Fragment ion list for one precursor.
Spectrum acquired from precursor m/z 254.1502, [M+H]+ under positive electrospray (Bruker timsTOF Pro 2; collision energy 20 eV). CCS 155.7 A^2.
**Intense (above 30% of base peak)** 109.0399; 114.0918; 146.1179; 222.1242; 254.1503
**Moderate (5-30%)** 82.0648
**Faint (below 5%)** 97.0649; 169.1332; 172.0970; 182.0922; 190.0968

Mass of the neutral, [M+H]+ basis: 254.1502 - 1.0073 = 253.1429 Da
10 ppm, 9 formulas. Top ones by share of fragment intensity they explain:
C12H19N3O3 +1.1 ppm, 94%
C9H20FN3O4 -3.4 ppm, 55%
C10H24NO4P -5.4 ppm, 55%
C11H24ClNO3 -6.1 ppm, 41%
With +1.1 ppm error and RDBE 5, C12H19N3O3 fits the fragments better than the alternatives.
Here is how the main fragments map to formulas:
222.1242 C11H16N3O2+, loss of methanol (CH4O)
190.0968 C10H12N3O+, loss of C2H8O2
182.0922 C8H12N3O2+, loss of C4H8O
146.1179 C7H16NO2+, loss of C5H4N2O
114.0918 C6H12NO+, loss of C6H8N2O2
109.0399 C5H5N2O+, loss of C7H15NO2
82.0648 C5H8N+, loss of C7H12N2O3
Each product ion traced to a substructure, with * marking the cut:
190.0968 *CC1CC(*)CN1C(=O)c1c[nH]c(C)n1
146.1179 *N1CC(OC)CC1COC
109.0399 *C(=O)c1c[nH]c(C)n1
Taken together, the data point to COCC1CC(OC)CN1C(=O)c1c[nH]c(C)n1 (C12H19N3O3).
